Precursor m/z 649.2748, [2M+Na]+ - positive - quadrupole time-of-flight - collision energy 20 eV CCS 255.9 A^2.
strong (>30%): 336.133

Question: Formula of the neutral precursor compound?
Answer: C17H19N3O3
Question: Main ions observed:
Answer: 336.133 C17H19N3NaO3+
